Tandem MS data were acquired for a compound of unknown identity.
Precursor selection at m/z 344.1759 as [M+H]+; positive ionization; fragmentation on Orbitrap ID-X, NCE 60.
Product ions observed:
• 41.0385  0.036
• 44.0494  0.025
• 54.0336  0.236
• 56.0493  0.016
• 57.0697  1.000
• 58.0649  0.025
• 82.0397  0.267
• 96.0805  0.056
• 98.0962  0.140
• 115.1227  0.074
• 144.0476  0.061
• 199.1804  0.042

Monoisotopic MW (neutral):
343.1678
Give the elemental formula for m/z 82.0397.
C3H4N3+
What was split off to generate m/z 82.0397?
C11H22N2O3S
Which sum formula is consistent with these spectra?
C14H25N5O3S
Substructures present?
amide, sulfonamide, piperidine
SMILES:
Cn1nncc1S(=O)(=O)N1CCCC(CNC(=O)C(C)(C)C)C1
